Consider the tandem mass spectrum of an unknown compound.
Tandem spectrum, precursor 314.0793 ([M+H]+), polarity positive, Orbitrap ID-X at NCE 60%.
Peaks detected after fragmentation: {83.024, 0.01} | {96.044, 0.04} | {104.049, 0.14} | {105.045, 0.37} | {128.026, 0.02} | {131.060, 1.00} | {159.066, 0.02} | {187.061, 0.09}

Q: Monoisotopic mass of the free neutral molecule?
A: 313.0730
Q: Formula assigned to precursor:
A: C15H13ClN5O+
Q: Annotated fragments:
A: 187.061 C9H7N4O+; 104.049 C7H6N+
Q: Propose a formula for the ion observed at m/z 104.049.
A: C7H6N+
Q: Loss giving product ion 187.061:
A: C6H6ClN
Q: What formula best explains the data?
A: C15H12ClN5O
Q: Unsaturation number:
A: 12
Q: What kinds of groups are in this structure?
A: amide, benzene ring, pyridine, aryl chloride
Q: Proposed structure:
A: O=C(Cc1nc(-c2ccccn2)n[nH]1)Nc1ccc(Cl)cc1
